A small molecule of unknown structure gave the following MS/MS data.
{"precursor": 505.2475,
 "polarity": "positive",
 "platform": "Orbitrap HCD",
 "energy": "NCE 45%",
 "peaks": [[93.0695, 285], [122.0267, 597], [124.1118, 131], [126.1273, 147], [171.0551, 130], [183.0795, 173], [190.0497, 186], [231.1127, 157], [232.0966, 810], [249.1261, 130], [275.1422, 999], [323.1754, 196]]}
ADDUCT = [M+H]+
FORMULA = C25H36N4O5S
SMILES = C12CCC(CC(NC(=O)c3cc4ccccc4n(C(C)C)c3=O)C1)N2CC(O)CN(C)S(C)(=O)=O
NAME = Velusetrag
